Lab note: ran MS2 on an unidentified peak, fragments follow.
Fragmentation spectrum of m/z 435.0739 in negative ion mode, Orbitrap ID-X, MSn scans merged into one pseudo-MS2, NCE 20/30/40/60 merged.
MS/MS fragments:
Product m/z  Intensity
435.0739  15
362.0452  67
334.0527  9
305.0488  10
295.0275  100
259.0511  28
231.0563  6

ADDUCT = [M-H]-
FORMULA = C23H17ClN2O5
NAME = METHYL 2-{[2-(3-CHLOROPHENYL)-6-(FURAN-2-AMIDO)QUINOLIN-4-YL]OXY}ACETATE
SMILES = O(CC(=O)OC)c1cc(-c2cccc(Cl)c2)nc2ccc(NC(=O)c3ccco3)cc12
